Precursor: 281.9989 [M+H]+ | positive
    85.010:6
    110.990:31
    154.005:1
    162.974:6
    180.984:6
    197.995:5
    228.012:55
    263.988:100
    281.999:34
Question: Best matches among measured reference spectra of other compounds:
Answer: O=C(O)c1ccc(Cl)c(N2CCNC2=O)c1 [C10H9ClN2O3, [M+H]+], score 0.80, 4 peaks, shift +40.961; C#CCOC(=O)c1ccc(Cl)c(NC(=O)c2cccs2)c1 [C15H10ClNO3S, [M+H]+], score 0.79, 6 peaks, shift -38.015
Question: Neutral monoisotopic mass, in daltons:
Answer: 280.9913
Question: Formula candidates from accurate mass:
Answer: C10H2ClF2N5O (+0.1 ppm), C12H8ClNO3S (+1.0 ppm), C9H3N3O8 (-1.4 ppm), C6H11F3NO2PS2 (-1.7 ppm), C8H9FNO5PS (-2.4 ppm); 25 CHNOPSFCl formulas within 5 ppm
Question: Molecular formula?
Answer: C12H8ClNO3S
Question: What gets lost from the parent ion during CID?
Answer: H2O (water) to 263.988
Question: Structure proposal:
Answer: O=C(O)c1ccc(Cl)c(NC(=O)c2cccs2)c1
Question: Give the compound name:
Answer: 4-chloro-3-(thiophene-2-amido)benzoic acid
Question: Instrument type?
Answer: Orbitrap ID-X
Question: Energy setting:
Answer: NCE 20%
